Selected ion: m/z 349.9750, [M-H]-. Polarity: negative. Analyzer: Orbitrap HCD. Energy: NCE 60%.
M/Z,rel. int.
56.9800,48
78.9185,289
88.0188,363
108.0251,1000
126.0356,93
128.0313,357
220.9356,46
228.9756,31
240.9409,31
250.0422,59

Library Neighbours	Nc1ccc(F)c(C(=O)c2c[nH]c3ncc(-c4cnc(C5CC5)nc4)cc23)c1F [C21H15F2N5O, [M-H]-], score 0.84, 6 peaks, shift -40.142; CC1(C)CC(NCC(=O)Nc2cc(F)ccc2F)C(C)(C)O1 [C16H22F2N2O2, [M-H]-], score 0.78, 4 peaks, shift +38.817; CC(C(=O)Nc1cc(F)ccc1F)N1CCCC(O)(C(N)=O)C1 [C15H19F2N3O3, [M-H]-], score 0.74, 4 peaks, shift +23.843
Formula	C14H8BrF2N3O
Fragments	250.0422 C14H5FN3O-, 128.0313 C6H4F2N-, 108.0251 C6H3FN-, 88.0188 C6H2N-, 78.9185 Br-
Diagnostic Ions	78.9185 = bromide
Smiles	Nc1ccc(F)c(C(=O)c2c[nH]c3ncc(Br)cc23)c1F
